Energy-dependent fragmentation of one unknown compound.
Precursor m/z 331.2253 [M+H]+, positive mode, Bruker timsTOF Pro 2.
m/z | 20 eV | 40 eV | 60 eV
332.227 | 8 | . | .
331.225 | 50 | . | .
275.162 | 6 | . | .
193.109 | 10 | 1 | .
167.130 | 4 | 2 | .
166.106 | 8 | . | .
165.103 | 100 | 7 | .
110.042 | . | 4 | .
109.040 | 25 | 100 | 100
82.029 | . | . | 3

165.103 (C9H13N2O+) rules the low-energy spectrum, and 109.040 (C5H5N2O+) rules the high-energy one.
Question: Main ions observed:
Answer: 193.109 C9H13N4O+, 165.103 C9H13N2O+, 109.040 C5H5N2O+
Question: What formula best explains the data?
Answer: C17H26N6O
Question: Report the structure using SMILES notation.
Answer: Cc1nc(C2CCCCN2C(=O)c2cn(C(C)(C)C)nc2C)n[nH]1
Question: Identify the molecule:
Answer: 1-(1-tert-butyl-3-methyl-1H-pyrazole-4-carbonyl)-2-(5-methyl-1H-1,2,4-triazol-3-yl)piperidine
